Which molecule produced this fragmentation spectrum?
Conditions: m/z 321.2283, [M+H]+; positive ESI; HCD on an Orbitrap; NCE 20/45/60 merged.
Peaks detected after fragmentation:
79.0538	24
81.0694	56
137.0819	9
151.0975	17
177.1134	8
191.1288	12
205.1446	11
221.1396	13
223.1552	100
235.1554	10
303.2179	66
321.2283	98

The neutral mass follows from [M+H]+ as 321.2283 - 1.0073 = 320.2210 Da.
7 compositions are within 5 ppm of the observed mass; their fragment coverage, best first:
C17H28N4O2 -0.6 ppm, 100%
C10H25FN10O +4.2 ppm, 65%
C17H36OS2 +0.8 ppm, 55%
C12H29ClN8 +2.0 ppm, 55%
Top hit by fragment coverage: C17H28N4O2 [-0.6 ppm, RDBE 6]
Main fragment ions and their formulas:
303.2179 C17H27N4O+, loss of water (H2O)
223.1552 C11H19N4O+, loss of C6H10O
221.1396 C11H17N4O+, loss of C6H12O
191.1288 C10H15N4+, loss of C7H14O2
151.0975 C7H11N4+, loss of C10H18O2
81.0694 C6H9+, loss of C11H20N4O2
79.0538 C6H7+, loss of C11H22N4O2
All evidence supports C17H28N4O2 with the connectivity CN(CC1(O)CCCC1)c1cc(N2CCCC(CO)C2)ncn1.
